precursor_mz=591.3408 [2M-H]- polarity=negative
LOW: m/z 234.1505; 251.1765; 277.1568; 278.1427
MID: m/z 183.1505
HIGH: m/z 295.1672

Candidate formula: C15H24N2O4
Report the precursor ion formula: C30H47N4O8-
For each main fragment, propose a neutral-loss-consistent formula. 295.1672 C15H23N2O4-, 251.1765 C14H23N2O2-, 183.1505 C10H19N2O-
Q: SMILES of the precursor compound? NC(=O)CN(CCC1CCCCC1)C(=O)C1CC1C(=O)O
Assigned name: 2-[(carbamoylmethyl)(2-cyclohexylethyl)carbamoyl]cyclopropane-1-carboxylic acid
Instrument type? Bruker timsTOF Pro 2
CE: 40 eV
CCS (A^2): 240.0
